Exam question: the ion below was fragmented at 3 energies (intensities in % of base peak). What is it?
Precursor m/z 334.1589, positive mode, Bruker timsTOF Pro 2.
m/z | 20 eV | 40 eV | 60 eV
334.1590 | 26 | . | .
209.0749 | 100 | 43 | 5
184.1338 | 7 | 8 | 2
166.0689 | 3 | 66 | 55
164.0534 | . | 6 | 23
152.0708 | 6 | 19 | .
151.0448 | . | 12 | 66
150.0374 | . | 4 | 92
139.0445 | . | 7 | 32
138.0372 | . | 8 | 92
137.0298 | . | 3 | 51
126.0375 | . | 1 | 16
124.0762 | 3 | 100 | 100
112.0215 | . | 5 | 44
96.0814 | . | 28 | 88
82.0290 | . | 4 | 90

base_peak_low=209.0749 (C10H13N2OS+); base_peak_high=124.0762 (C7H10NO+)
{"adduct": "[M+H]+", "formula": "C17H23N3O2S", "smiles": "Cc1cnc(C2CCN(C(=O)c3oc(C(C)C)nc3C)CC2)s1"}
